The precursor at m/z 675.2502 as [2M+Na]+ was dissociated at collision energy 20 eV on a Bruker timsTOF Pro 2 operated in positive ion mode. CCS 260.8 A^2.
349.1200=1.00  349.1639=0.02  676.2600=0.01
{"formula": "C15H22N2O4S"}
